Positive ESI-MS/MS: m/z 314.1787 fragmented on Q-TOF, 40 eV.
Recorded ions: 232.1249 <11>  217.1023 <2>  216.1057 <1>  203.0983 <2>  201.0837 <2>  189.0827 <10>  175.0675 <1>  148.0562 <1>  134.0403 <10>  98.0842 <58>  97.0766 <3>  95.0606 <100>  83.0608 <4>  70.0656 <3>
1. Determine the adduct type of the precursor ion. [M+H]+
2. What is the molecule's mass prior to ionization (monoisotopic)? 313.1703
3. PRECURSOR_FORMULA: C17H21FN5+
4. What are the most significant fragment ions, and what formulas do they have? 232.1249 C13H15FN3+, 189.0827 C11H10FN2+, 134.0403 C8H5FN+, 98.0842 C5H10N2+, 97.0766 C5H9N2+, 95.0606 C5H7N2+, 83.0608 C4H7N2+
5. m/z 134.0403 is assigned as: C8H5FN+
6. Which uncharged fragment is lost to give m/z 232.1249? C4H6N2
7. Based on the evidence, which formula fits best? C17H20FN5
8. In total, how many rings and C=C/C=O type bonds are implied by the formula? 10
9. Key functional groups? tertiary amine; nitrile; benzene ring; piperazine; imidazole; aryl fluoride
10. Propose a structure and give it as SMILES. Cn1ccnc1CN1CCN(Cc2ccc(F)cc2C#N)CC1
11. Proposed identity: 5-fluoro-2-({4-[(1-methyl-1H-imidazol-2-yl)methyl]piperazin-1-yl}methyl)benzonitrile
